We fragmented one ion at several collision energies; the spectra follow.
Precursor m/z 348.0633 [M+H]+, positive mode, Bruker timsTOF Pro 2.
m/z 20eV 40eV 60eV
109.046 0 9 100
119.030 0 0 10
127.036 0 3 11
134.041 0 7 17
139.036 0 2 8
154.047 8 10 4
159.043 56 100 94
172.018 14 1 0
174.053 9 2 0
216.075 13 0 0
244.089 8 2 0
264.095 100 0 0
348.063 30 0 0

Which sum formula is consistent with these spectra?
C13H12F3N3O3S
SMILES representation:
O=S(=O)(Cc1ccccc1C(F)(F)F)Nc1noc(C2CC2)n1
What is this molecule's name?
N-(5-cyclopropyl-1,2,4-oxadiazol-3-yl)-1-[2-(trifluoromethyl)phenyl]methanesulfonamide
